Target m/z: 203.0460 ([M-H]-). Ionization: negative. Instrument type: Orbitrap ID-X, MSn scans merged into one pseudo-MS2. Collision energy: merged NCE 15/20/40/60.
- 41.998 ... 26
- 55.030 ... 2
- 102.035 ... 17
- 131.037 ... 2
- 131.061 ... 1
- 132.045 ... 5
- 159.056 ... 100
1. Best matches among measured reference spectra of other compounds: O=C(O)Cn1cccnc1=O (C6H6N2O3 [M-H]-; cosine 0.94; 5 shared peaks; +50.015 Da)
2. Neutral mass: 204.0535
3. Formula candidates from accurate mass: C8H10F2N2S (0.0 ppm), C10H8N2O3 (-1.1 ppm), C7H12ClF3O (+2.0 ppm), C6H12F3O2P (+2.8 ppm), C5H9ClN6O (+3.1 ppm)
4. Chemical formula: C10H8N2O3
5. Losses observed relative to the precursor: CO2 (carbon dioxide) to 159.056
6. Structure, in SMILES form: O=C(O)Cc1n[nH]c(=O)c2ccccc12
